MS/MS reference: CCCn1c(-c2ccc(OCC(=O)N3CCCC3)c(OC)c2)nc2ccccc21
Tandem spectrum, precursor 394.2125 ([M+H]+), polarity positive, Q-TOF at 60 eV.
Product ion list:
- over 30%: 239.0815 [C14H11N2O2+] 281.1288 [C17H17N2O2+]
- 5 to 30%: 182.0839 209.0714 [C13H9N2O+] 210.0786 [C13H10N2O+] 211.0865 [C13H11N2O+] 223.0868 [C14H11N2O+] 226.0739 237.0661 [C14H9N2O2+]
- up to 5%: 84.0813 [C5H10N+] 181.0764 193.0766 [C13H9N2+] 194.0840 [C13H10N2+] 195.0907 [C13H11N2+] 209.1072 [C14H13N2+] 221.0710 [C14H9N2O+] 241.0964 [C14H13N2O2+] 252.1258 [C16H16N2O+] 253.0975 [C15H13N2O2+] 253.1335 [C16H17N2O+]
Ion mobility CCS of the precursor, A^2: 204.4
